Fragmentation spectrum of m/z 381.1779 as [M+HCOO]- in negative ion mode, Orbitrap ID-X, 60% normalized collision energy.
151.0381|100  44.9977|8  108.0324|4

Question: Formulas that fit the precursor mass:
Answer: C16H24N4O4 (-0.2 ppm), C11H25ClN8O2 (+2.4 ppm), C10H25N8O3P (+2.9 ppm); 14 CHNOPSFCl formulas within 5 ppm
Question: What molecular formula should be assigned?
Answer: C16H24N4O4
Question: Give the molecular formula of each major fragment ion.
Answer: 151.0381 C6H5N3O2-, 108.0324 C5H4N2O-
Question: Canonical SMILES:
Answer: C1(NC(=O)Nc2cnc(OC)c(C(N)=O)c2)CC(C)(C)OC1(C)C
